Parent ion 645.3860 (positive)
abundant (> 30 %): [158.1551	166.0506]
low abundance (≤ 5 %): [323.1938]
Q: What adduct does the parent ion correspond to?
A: [2M+H]+
Q: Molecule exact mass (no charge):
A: 322.1893
Q: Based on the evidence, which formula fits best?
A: C17H26N2O4
Q: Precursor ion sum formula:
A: C34H53N4O8+
Q: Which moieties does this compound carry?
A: amide; methoxy; pyridine
Q: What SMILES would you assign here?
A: COCCC1CCCCN(C(=O)Cn2c(C)cc(O)cc2=O)C1
Q: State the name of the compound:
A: 4-hydroxy-1-{2-[3-(2-methoxyethyl)azepan-1-yl]-2-oxoethyl}-6-methyl-1,2-dihydropyridin-2-one
Q: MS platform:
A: Bruker timsTOF Pro 2
Q: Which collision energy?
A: 40 eV
Q: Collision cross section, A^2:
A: 251.8
